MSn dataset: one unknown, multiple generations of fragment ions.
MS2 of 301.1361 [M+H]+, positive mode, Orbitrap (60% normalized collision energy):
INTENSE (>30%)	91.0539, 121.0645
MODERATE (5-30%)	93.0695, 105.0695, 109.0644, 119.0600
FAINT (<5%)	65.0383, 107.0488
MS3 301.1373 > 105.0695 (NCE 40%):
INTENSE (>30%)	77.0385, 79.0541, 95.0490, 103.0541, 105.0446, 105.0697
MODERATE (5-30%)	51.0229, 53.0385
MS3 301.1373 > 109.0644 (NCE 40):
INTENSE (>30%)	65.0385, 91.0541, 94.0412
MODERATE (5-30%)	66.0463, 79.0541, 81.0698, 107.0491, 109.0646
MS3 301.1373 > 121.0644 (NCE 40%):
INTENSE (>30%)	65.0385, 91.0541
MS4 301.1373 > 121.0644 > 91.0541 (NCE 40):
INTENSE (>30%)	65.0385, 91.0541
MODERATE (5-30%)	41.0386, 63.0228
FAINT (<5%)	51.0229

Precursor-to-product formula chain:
C17H21N2OS+ -(C9H12N2OS)-> C8H9+
C17H21N2OS+ -(C10H12N2S)-> C7H9O+
C17H21N2OS+ -(C9H12N2S)-> C8H9O+ -(CH2O)-> C7H7+
Formula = C17H20N2OS
Smiles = c1(CCNC(=S)NCc2ccccc2OC)ccccc1
